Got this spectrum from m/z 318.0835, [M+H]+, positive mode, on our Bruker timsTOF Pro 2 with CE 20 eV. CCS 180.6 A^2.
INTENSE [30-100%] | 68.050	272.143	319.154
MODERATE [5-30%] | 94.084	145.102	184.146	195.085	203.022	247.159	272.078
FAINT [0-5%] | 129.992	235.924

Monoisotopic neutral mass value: 317.0756
Parent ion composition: C13H20NO4S2+
Annotate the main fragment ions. 272.078 C12H18NO2S2+; 203.022 C8H11O2S2+; 68.050 C4H6N+
Looking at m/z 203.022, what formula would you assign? C8H11O2S2+
What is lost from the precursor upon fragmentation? CH2O2 (formic acid (or H2O + CO)) to 272.078
Identify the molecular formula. C13H19NO4S2
What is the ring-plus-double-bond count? 5
Present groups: carboxylic acid; sulfonamide; thiophene
Any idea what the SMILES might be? C=CCC(NS(=O)(=O)c1ccc(C(C)(C)C)s1)C(=O)O
State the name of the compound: 2-(5-tert-butylthiophene-2-sulfonamido)pent-4-enoic acid
